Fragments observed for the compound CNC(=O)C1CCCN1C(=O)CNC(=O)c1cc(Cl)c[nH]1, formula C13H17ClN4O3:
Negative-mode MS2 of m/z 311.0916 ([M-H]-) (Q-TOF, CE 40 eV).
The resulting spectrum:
<peaks>
155.0018	100% "C6H4ClN2O-"
99.9965	50% "C4H3ClN-"
182.9972	40% "C7H4ClN2O2-"
139.0075	30% "C6H4ClN2-"
127.0878	29% "C6H11N2O-"
153.0672	22% "C7H9N2O2-"
143.0019	9% "C5H4ClN2O-"
124.9918	8% "C5H2ClN2-"
196.0276	7% "C8H7ClN3O-"
157.0165	7% "C6H6ClN2O-"
125.0718	6% "C6H9N2O-"
99.0563	6% "C4H7N2O-"
</peaks>
